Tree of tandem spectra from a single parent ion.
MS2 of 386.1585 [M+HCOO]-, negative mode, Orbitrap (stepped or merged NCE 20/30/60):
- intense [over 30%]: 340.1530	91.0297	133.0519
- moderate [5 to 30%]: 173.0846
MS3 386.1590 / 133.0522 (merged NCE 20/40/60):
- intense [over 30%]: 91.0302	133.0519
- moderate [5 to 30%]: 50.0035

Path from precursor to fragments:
C17H20N7O4-, minus C11H15N3O4 gives C6H5N4-
State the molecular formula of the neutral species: C16H19N7O2
SMILES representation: Cn1c(N2CCC(Nc3ncnn4cccc34)C2)cc(=O)n(C)c1=O
